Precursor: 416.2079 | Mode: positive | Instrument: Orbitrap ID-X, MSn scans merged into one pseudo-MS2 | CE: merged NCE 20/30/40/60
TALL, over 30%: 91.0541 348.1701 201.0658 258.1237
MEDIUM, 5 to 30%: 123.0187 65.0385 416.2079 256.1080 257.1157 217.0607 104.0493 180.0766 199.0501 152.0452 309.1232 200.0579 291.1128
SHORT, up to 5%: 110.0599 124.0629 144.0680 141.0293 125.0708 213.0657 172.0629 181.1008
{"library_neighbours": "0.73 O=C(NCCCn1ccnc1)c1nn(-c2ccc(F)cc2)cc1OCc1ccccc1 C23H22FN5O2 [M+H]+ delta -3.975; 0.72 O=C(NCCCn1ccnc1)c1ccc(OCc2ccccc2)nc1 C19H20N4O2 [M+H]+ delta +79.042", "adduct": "[M+H]+", "neutral_mass": "415.2008", "formula": "C24H25N5O2", "fragments": "348.1701 C21H22N3O2+, 201.0658 C11H9N2O2+, 91.0541 C7H7+", "diagnostic_ions": "91.0541 = benzyl/tropylium", "smiles": "O=C(NCCCn1ccnc1)c1cn(Cc2ccccc2)nc1OCc1ccccc1"}
